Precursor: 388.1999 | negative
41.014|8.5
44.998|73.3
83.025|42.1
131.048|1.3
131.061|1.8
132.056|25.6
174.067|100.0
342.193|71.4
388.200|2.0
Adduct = [M+HCOO]-
Candidate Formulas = C13H28F3N5S (-0.2 ppm), C12H31Cl2N7 (-0.3 ppm), C10H27ClFN9O (+1.7 ppm), C18H25N5O2 (+2.5 ppm), C17H30ClN3O2 (-2.8 ppm); 14 CHNOPSFCl formulas within 5 ppm
Formula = C18H25N5O2
Neutral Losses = CH2O2 (formic acid from the adduct) to 342.193
Smiles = Cc1nc(-c2cccc(NC(=O)NCCC3CCN(C)CC3)c2)no1
Instrument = Orbitrap ID-X, MSn scans merged into one pseudo-MS2
Collision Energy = stepped or merged NCE 15/20/40/60
